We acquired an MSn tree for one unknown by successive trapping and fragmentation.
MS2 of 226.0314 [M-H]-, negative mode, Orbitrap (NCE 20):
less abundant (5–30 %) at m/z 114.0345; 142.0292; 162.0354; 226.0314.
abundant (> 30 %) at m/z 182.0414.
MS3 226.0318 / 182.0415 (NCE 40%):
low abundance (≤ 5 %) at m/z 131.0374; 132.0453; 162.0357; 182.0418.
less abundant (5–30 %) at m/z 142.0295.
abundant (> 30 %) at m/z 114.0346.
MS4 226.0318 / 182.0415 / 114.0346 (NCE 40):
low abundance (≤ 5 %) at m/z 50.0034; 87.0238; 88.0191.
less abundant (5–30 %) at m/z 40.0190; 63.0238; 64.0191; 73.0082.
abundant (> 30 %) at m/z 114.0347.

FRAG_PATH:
C10H6F2NO3-, minus CO2 gives C9H6F2NO-, minus CH2F2O gives C8H4N-
FORMULA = C10H7F2NO3
SMILES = OC(=O)c1cc2c(OC(F)F)cccc2[nH]1
NAME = 4-(difluoromethoxy)-1H-indole-2-carboxylic Acid
